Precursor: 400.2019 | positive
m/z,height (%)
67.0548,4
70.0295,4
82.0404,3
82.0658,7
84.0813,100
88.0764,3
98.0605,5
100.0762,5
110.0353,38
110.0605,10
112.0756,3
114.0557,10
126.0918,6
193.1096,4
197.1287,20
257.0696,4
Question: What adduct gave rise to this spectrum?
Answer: [M+H]+
Question: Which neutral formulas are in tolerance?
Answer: C17H35ClFN3S2 (+0.3 ppm), C17H29N5O4S (+1.5 ppm), C20H25F4N3O (+3.1 ppm), C18H30N3O5P (+5.8 ppm); 76 CHNOPSFCl formulas within 10 ppm
Question: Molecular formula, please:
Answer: C17H29N5O4S
Question: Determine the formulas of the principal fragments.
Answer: 110.0605 C6H8NO+, 110.0353 C4H4N3O+, 84.0813 C5H10N+
Question: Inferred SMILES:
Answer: CC(C)(C)n1cc(NC(=O)N2CCCC(S(=O)(=O)N3CCOCC3)C2)cn1
Question: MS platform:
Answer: Bruker timsTOF Pro 2
Question: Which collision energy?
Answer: 60 eV
Question: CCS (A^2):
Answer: 198.1
